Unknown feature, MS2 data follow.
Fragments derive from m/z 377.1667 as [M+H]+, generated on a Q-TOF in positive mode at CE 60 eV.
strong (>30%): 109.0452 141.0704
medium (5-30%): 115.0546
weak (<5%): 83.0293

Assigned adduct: [M+H]+. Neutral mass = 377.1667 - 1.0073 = 376.1594 Da.
Of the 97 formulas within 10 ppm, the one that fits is C23H21FN2O2 (+1.9 ppm, RDBE 14).
So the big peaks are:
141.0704 C11H9+, loss of C12H13FN2O2
115.0546 C9H7+, loss of C14H15FN2O2
109.0452 C7H6F+, loss of C16H16N2O2; fluorobenzyl
Final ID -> c1cccc2cc(CC(=O)NC3CCN(Cc4ccc(F)cc4)C3=O)ccc12 | C23H21FN2O2
